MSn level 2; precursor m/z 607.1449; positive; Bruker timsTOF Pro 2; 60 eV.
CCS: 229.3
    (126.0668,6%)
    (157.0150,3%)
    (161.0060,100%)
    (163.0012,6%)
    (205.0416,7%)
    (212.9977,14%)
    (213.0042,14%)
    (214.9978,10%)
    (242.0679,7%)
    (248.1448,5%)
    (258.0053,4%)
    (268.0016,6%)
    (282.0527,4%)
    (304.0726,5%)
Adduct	[2M+H]+
Formula	C14H13N3O3S
Precursor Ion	C28H27N6O6S2+
Fragments	161.0060 C9H5OS+; 126.0668 C5H8N3O+
Smiles	O=C(NCCN1C(=O)CNC1=O)c1csc2ccccc12
Name	N-[2-(2,5-dioxoimidazolidin-1-yl)ethyl]-1-benzothiophene-3-carboxamide
